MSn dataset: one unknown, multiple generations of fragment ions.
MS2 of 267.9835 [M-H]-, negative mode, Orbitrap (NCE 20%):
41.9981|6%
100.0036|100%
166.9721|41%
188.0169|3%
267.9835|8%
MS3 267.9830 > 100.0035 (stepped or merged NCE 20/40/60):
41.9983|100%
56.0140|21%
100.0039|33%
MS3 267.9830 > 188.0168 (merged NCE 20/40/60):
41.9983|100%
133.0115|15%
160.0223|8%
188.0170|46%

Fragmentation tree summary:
C11H7ClNO3S- -(C8H5ClS)-> C3H2NO3-
C11H7ClNO3S- -(CHClO2)-> C10H6NOS-
Give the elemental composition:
C11H8ClNO3S
Deduced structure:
O=C(O)CNC(=O)c1sc2ccccc2c1Cl
Compound:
[(3-Chloro-benzo[b]thiophene-2-carbonyl)-amino]-acetic acid
